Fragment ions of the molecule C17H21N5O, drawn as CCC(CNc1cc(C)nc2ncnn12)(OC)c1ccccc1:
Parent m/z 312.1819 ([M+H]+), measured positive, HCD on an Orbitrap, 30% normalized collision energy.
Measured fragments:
(109.050, 0.05) | (131.085, 0.05) (C10H11+) | (150.077, 0.24) (C6H8N5+) | (163.097, 0.07) |
(172.112, 0.02) | (196.112, 0.05) | (198.102, 0.03) | (225.113, 0.10) |
(280.155, 1.00) (C16H18N5+)
